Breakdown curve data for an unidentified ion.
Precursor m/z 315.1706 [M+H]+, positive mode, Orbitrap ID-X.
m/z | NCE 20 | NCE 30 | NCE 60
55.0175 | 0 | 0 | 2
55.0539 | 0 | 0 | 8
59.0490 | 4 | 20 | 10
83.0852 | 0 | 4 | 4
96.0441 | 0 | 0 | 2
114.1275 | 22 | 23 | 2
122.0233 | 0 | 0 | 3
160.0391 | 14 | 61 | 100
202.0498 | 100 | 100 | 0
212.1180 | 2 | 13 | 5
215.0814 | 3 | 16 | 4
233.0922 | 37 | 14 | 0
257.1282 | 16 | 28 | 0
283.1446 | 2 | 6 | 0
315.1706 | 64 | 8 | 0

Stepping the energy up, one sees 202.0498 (C11H8NO3+) lose its lead to 160.0391 (C9H6NO2+).
Question: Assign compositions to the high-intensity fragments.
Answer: 257.1282 C15H17N2O2+; 233.0922 C12H13N2O3+; 215.0814 C12H11N2O2+; 202.0498 C11H8NO3+; 160.0391 C9H6NO2+; 114.1275 C7H16N+; 59.0490 C3H7O+
Question: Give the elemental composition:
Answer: C18H22N2O3
Question: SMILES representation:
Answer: CN(C(=O)CCN1C(=O)c2ccccc2C1=O)C1CCCCC1
Question: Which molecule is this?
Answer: N-cyclohexyl-3-(1,3-dioxo-1,3-dihydro-2H-isoindol-2-yl)-N-methylpropanamide
